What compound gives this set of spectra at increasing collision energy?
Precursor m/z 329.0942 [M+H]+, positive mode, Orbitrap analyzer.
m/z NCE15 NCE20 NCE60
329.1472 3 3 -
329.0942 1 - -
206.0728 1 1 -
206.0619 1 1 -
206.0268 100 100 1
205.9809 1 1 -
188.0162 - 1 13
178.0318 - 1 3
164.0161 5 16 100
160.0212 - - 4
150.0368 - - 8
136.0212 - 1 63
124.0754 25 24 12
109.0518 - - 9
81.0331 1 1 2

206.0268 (C10H8NO2S+) dominates at low energy and 164.0161 (C8H6NOS+) at high energy.
Question: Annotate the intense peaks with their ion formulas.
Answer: 206.0268 C10H8NO2S+, 188.0162 C10H6NOS+, 164.0161 C8H6NOS+, 136.0212 C7H6NS+, 124.0754 C7H10NO+
Question: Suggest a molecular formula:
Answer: C17H16N2O3S
Question: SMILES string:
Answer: COc1ccccc1NC(=O)CC1Sc2ccccc2NC1=O
Question: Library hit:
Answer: N-(2-methoxyphenyl)-2-(3-oxo-3,4-dihydro-2H-1,4-benzothiazin-2-yl)acetamide
